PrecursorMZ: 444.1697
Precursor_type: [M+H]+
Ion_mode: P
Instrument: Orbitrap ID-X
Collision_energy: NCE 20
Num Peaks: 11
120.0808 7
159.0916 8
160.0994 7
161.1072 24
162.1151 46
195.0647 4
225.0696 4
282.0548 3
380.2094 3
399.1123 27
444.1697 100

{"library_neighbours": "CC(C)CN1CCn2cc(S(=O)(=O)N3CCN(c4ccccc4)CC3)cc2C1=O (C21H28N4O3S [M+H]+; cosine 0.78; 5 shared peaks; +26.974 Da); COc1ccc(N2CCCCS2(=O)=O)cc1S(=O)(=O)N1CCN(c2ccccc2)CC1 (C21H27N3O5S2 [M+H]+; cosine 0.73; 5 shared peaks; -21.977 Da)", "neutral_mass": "443.1627", "candidate_formulas": "C21H25N5O4S (-0.7 ppm), C15H26N9O3PS (+1.6 ppm), C14H27F6N5S2 (+2.7 ppm), C16H29NO13 (-3.3 ppm); 103 CHNOPSFCl formulas within 5 ppm", "formula": "C21H25N5O4S", "fragments": "399.1123 C19H19N4O4S+, 162.1151 C10H14N2+, 161.1072 C10H13N2+, 159.0916 C10H11N2+, 120.0808 C8H10N+", "smiles": "Cc1oc(-c2[nH]ncc2C(=O)N(C)C)cc1S(=O)(=O)N1CCN(c2ccccc2)CC1", "name": "N,N-DIMETHYL-5-{5-METHYL-4-[(4-PHENYLPIPERAZIN-1-YL)SULFONYL]FURAN-2-YL}-1H-PYRAZOLE-4-CARBOXAMIDE"}
